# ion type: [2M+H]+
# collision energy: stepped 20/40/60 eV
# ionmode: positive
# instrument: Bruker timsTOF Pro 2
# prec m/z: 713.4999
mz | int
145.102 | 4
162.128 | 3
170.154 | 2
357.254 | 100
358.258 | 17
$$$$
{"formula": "C22H32N2O2", "smiles": "O=C(NCCC1Cc2ccccc2C1)NC1CCC2(CCOCC2)CC1"}
